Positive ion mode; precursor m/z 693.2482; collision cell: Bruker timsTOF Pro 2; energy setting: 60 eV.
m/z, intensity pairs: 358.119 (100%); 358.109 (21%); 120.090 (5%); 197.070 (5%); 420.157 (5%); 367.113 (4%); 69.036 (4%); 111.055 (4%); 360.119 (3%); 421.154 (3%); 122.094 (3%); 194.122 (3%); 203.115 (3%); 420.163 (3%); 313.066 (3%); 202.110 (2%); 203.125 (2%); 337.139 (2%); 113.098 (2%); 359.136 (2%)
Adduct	[2M+Na]+
Neutral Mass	335.1304
Formula	C16H21N3O3S
Precursor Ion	C32H42N6NaO6S2+
Fragments	358.119 C16H21N3NaO3S+
Groups	sulfonamide, benzene ring, pyrazole
Smiles	CC1CN(S(=O)(=O)c2cnn(C(C)C)c2)Cc2ccccc2O1
